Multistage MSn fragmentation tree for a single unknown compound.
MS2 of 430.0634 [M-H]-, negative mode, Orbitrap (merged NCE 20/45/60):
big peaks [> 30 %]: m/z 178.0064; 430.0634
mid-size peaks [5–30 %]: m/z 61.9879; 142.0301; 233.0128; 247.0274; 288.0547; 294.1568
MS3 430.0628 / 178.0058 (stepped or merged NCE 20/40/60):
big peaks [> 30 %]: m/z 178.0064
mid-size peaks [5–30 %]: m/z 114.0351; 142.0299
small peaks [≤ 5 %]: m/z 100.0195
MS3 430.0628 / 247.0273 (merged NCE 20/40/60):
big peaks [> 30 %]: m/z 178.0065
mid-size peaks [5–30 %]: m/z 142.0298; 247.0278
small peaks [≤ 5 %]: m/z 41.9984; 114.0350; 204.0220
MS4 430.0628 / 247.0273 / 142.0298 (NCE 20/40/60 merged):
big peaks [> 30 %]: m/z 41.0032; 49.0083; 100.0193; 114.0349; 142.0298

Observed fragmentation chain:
C20H17ClN3O4S-, minus C8H9NO2S gives C12H8ClN2O2-, minus C3H4ClNO gives C9H4NO-
MolecularFormula: C20H18ClN3O4S. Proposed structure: O=C(c1cc(=O)[nH]c2ccc(Cl)cc12)N1CCN(S(=O)(=O)c2ccccc2)CC1.
